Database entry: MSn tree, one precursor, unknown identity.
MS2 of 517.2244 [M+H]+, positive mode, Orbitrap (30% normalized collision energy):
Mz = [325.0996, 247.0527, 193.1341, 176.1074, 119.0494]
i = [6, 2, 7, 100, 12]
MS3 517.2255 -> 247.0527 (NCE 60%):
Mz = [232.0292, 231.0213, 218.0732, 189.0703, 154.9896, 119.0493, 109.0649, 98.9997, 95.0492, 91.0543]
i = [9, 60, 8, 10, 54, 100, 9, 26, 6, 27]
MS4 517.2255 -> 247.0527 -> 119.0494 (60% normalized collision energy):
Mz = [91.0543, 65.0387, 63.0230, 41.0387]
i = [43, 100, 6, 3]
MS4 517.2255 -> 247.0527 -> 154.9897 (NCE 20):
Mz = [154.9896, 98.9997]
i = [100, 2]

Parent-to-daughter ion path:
C31H34ClN2O3+ -(C17H22N2O)-> C14H12ClO2+ -(C6H5ClO)-> C8H7O+
{"formula": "C31H33ClN2O3", "smiles": "Cc1ccc(C(=O)N(CCCN)C(c2oc3cc(Cl)ccc3c(=O)c2Cc2ccccc2)C(C)C)cc1"}
